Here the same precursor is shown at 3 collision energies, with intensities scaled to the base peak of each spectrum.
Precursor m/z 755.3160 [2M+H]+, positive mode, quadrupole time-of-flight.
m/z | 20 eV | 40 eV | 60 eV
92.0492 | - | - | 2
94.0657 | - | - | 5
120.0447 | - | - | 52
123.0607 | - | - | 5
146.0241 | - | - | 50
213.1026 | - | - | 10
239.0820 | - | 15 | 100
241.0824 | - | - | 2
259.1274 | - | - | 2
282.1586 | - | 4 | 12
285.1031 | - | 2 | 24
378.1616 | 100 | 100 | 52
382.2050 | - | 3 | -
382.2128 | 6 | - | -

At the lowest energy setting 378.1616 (C22H21FN3O2+) is the base peak; at the highest, 239.0820 (C14H11N2O2+) is.
{"fragments": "378.1616 C22H21FN3O2+, 285.1031 C16H14FN2O2+, 239.0820 C14H11N2O2+, 213.1026 C13H13N2O+, 146.0241 C8H4NO2+, 120.0447 C7H6NO+", "formula": "C22H20FN3O2", "smiles": "c1(CCNC(=O)c2ccc(NC(=O)Nc3ccccc3)cc2)cccc(F)c1", "name": "N-[2-(3-fluorophenyl)ethyl]-4-[(phenylcarbamoyl)amino]benzamide"}
